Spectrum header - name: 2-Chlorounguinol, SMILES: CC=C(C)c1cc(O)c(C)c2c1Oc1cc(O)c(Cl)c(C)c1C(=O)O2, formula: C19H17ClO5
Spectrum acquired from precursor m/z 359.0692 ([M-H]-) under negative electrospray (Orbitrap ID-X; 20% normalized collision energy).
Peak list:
359.067:999[C19H16ClO5-] 315.078:205[C18H16ClO3-] 303.041:150[C16H12ClO4-] 323.091:29[C19H15O5-] 279.101:29[C18H15O3-]
